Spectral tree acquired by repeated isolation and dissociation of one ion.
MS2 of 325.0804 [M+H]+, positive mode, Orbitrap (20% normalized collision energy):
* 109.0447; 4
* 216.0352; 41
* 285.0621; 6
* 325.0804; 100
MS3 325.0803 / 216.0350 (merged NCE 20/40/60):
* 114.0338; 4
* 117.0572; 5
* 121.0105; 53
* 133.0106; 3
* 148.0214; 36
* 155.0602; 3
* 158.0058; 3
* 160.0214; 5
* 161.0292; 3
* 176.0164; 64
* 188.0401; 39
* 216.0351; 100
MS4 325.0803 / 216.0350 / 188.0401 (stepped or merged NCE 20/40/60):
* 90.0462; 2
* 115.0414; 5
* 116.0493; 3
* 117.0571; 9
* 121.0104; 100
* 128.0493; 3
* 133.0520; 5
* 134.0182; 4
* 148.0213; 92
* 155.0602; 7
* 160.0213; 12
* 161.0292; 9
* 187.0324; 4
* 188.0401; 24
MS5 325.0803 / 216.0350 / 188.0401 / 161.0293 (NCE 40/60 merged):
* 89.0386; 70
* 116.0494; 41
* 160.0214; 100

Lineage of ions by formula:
C18H14FN2OS+, minus C7H6F gives C11H8N2OS+, minus CO gives C10H8N2S+, minus CHN gives C9H7NS+
formula	C18H13FN2OS
smiles	Fc1ccc(COc2cccc3c(SCC#N)nccc23)cc1
